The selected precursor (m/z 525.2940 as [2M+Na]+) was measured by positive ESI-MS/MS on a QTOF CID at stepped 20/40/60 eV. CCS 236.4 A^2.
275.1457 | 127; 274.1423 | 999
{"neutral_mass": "251.1521", "formula": "C14H21NO3", "fragments": "274.1423 C14H21NNaO3+", "rdbe": "5"}
